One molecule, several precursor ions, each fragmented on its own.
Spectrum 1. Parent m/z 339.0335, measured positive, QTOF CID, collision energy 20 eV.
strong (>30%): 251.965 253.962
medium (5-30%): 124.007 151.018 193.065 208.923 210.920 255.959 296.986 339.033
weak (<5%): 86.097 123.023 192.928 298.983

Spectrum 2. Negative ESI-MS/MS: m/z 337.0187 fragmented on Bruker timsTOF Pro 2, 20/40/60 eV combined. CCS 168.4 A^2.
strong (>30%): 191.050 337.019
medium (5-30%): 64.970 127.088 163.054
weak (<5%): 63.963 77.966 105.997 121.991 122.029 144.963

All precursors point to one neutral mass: 338.0262 from 339.0335 as [M+H]+, 338.0260 from 337.0187 as [M-H]-.
{"formula": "C12H16Cl2N2O3S", "fragments": "from the [M-H]- precursor, 191.050 C6H11N2O3S-; 163.054 C5H11N2O2S-; 127.088 C6H11N2O-; 105.997 C2H4NO2S-; 64.970 HO2S-", "smiles": "CC(C)NC(=O)C(C)NS(=O)(=O)c1c(Cl)cccc1Cl"}
